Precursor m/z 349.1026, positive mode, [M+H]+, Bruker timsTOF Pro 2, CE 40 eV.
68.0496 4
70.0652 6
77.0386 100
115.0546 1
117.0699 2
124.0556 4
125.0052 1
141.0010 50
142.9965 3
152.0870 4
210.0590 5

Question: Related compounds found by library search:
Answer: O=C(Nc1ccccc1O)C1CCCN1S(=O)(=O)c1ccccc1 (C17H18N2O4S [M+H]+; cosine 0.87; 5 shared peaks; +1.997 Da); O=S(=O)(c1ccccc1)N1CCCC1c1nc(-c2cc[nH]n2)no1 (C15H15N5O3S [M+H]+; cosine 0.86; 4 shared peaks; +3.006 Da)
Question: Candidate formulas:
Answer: C17H17FN2O3S (+2.7 ppm), C17H20ClF3S (+7.7 ppm), C13H21Cl2F3N2O (-8.6 ppm); 108 CHNOPSFCl formulas within 10 ppm
Question: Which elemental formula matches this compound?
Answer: C17H17FN2O3S
Question: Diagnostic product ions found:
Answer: 77.0386 = phenyl
Question: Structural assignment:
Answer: C=CCN(CC(=O)Nc1cccc(F)c1)S(=O)(=O)c1ccccc1
Question: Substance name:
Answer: N-(3-fluorophenyl)-2-[N-(prop-2-en-1-yl)benzenesulfonamido]acetamide
